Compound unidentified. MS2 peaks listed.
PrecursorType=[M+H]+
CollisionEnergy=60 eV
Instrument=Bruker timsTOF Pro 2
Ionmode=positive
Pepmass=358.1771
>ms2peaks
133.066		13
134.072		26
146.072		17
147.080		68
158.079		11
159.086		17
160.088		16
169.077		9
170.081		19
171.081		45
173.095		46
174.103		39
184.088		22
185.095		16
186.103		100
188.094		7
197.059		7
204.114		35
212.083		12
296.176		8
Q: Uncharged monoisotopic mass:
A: 357.1689
Q: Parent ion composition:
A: C19H24N3O4+
Q: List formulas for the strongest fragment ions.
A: 204.114 C11H14N3O+, 186.103 C11H12N3+, 174.103 C10H12N3+
Q: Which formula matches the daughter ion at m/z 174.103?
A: C10H12N3+
Q: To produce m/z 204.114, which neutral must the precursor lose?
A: C8H10O3
Q: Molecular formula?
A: C19H23N3O4
Q: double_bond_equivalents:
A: 10
Q: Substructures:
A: carboxylic acid; amide; benzene ring; imidazole
Q: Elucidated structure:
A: O=C(O)C(C(=O)Nc1ccc2[nH]c(C3CCCO3)nc2c1)C1CCCC1
